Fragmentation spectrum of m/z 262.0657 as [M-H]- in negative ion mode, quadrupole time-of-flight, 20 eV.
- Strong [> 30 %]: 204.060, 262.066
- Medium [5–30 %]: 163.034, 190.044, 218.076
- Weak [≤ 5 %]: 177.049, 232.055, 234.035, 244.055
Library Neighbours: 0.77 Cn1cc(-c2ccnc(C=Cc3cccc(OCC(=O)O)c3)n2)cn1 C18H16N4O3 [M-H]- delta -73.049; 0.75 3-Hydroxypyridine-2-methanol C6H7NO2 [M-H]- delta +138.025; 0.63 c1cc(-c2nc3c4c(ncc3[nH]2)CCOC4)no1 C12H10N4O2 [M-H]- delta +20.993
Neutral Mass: 263.0728
Formula: C12H13N3O2S
Fragments: 218.076 C11H12N3S-, 204.060 C10H10N3S-, 190.044 C9H8N3S-
Smiles: CCc1cc2c(NC3CCOC3=O)ncnc2s1
